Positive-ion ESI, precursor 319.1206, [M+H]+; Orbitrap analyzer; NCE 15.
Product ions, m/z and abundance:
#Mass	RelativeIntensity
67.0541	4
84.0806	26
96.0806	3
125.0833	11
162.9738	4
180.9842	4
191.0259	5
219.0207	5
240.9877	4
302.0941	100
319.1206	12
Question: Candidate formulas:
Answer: C17H19ClN2O2 (-0.6 ppm), C10H18F4N4OS (-1.3 ppm), C9H21Cl2FN6O (-1.5 ppm); 27 CHNOPSFCl formulas within 5 ppm
Question: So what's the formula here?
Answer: C17H19ClN2O2
Question: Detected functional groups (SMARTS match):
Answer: amide, primary amine, benzene ring, aryl chloride
Question: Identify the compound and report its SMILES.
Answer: NC(CNC(=O)COc1ccc(Cl)c2ccccc12)C1CC1
